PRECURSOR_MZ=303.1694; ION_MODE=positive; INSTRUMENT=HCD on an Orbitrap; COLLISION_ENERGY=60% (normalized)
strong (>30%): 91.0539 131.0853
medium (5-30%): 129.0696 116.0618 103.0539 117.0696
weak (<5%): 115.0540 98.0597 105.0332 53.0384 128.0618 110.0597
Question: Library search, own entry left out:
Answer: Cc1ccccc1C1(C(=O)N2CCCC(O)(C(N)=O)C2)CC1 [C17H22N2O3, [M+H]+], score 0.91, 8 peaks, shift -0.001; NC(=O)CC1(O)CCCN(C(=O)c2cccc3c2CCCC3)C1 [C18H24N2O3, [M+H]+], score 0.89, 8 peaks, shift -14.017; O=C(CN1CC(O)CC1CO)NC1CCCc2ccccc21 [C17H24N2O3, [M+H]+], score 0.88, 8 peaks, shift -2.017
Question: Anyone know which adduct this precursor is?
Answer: [M+H]+
Question: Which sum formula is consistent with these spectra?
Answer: C17H22N2O3
Question: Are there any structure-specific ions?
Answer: 91.0539 = benzyl/tropylium
Question: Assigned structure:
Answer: NC(=O)C1(O)CCN(C(=O)C2(Cc3ccccc3)CC2)CC1
